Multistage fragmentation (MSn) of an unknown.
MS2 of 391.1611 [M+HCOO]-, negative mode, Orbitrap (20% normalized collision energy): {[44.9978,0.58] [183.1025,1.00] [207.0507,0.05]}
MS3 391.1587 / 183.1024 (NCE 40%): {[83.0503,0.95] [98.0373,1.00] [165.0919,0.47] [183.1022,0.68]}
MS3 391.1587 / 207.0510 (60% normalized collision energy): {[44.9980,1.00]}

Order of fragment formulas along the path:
C17H27O10-, minus C7H12O7 gives C10H15O3-
C17H27O10-, minus C10H16O3 gives C7H11O7-
Based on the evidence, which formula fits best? C16H26O8. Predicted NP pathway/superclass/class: Terpenoids > Monoterpenoids > Acyclic monoterpenoids. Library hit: [(2S,3R,4S,5S,6R)-3,4,5-trihydroxy-6-(hydroxymethyl)oxan-2-yl] (2E,6E)-8-hydroxy-2,6-dimethylocta-2,6-dienoate. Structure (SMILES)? CC(=CCO)CCC=C(C)C(=O)OC1OC(CO)C(O)C(O)C1O. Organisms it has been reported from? Radermachera sinica, Penstemon virens.
